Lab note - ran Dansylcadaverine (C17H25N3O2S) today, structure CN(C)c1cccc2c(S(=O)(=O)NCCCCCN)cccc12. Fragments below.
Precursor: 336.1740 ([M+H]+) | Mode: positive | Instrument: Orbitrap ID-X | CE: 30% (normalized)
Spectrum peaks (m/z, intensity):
#mass/charge;Relative intensity;annotation
84.0807;4;C5H10N+
86.0963;11;C5H12N+
170.0964;100;C12H12N+
171.1041;3;C12H13N+
174.0914;3;
186.0914;4;
234.0585;11;C12H12NO2S+
319.1475;2;C17H23N2O2S+
336.1738;11;C17H26N3O2S+
